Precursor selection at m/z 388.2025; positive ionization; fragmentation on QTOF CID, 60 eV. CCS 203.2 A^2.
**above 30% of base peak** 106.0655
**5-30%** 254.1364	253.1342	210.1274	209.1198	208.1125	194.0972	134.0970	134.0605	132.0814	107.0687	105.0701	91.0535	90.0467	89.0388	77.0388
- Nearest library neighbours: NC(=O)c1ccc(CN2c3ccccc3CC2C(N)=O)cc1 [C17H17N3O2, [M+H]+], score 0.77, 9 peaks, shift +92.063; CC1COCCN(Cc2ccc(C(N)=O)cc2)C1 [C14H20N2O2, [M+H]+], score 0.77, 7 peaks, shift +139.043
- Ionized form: [M+H]+
- What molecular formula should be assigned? C24H25N3O2
- MS2 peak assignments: 253.1342 C16H17N2O+, 210.1274 C15H16N+, 209.1198 C15H15N+, 134.0970 C9H12N+, 134.0605 C8H8NO+, 106.0655 C7H8N+, 105.0701 C8H9+, 90.0467 C7H6+
- Diagnostic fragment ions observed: 77.0388 = phenyl
- Structure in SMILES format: Cc1cc(C)cc(N(Cc2ccc(C(N)=O)cc2)Cc2ccc(C(N)=O)cc2)c1
